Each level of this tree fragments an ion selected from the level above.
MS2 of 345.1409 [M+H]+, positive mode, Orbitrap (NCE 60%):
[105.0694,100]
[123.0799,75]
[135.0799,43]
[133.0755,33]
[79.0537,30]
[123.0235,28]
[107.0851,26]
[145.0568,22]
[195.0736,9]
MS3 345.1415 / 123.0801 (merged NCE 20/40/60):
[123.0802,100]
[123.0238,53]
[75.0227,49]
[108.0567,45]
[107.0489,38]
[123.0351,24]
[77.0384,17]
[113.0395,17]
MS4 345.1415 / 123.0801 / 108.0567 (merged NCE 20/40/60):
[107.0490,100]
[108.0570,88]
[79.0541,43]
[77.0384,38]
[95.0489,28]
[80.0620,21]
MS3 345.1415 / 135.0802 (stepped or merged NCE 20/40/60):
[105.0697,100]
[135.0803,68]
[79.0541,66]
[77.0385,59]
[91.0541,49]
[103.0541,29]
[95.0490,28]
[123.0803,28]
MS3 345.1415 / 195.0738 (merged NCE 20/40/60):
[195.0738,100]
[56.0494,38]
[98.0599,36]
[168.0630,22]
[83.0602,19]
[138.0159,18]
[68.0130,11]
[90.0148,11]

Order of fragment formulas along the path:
C16H20F3N2O3+, minus C8H9F3N2O2 gives C8H11O+, minus CH3 gives C7H8O+
C16H20F3N2O3+, minus C7H9F3N2O2 gives C9H11O+
C16H20F3N2O3+, minus C9H10O2 gives C7H10F3N2O+
{"formula": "C16H19F3N2O3", "smiles": "FC(F)(F)C1(O)CC(CC)=NN1C(=O)COc1cc(C)cc(C)c1"}
